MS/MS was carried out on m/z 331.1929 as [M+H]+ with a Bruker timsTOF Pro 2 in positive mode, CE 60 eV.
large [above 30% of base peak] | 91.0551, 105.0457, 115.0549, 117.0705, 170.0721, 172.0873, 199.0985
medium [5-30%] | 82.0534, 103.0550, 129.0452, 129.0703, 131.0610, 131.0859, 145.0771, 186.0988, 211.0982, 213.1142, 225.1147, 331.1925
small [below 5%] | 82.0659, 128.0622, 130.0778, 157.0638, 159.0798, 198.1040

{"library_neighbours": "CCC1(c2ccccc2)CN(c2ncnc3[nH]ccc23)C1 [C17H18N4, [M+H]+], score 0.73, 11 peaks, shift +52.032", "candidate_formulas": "C18H23FN4O (+0.1 ppm), C10H25ClF2N8 (-0.8 ppm), C21H22N4 (+3.6 ppm), C13H23F5N4 (+4.0 ppm), C13H29F2N2O3P (-8.4 ppm); 30 CHNOPSFCl formulas within 10 ppm", "formula": "C21H22N4", "diagnostic_ions": "91.0551 = benzyl/tropylium", "smiles": "Cc1cc(N2CCC(c3ccccc3)CC2)nc(-c2ccncc2)n1"}
